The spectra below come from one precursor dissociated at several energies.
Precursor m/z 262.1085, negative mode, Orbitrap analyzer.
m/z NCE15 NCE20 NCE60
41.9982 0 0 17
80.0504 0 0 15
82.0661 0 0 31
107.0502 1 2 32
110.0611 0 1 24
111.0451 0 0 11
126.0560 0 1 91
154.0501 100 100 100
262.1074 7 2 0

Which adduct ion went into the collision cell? [M-H]-. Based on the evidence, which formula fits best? C14H17NO4. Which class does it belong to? Benzenoids / Benzene and substituted derivatives. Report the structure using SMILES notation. O=C(O)C1CCCCN1C(=O)OCc1ccccc1. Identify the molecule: (S)-1-N-Cbz-Pipecolinic acid.
